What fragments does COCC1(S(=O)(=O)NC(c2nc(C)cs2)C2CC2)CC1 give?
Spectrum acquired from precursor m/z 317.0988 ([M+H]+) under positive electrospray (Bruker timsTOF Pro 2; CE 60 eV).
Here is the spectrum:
m/e: 137.030 150.038 152.054 112.022 113.030 136.022 118.066 119.073 104.050 80.050 72.003 78.034
height: 1000 518 229 201 128 75 72 51 32 31 27 27
